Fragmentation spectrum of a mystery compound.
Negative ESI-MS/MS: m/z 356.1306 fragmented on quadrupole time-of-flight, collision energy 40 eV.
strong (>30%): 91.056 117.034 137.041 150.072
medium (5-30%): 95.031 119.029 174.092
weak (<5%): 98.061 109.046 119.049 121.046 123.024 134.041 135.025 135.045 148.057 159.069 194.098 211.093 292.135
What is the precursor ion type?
[M-H]-
What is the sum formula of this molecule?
C20H20FNO4
What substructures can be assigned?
carboxylic acid; amide; benzene ring; morpholine; aryl fluoride
Translate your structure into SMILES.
CC1CN(C(=O)Cc2ccc(C(=O)O)cc2)CC(c2ccc(F)cc2)O1
